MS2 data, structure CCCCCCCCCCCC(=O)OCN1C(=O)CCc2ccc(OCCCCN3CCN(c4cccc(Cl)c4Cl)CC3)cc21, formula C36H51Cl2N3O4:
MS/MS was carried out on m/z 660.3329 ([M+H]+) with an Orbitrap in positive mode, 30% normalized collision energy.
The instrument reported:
strong (>30%): 228.0216 232.1334 [C14H18NO2+] 283.0765 [C14H17Cl2N2+]
medium (5-30%): 190.0862 [C11H12NO2+] 460.1550 [C24H28Cl2N3O2+]
weak (<5%): 98.0963 [C6H12N+] 200.0028 [C9H8Cl2N+] 229.0295 [C10H11Cl2N2+]
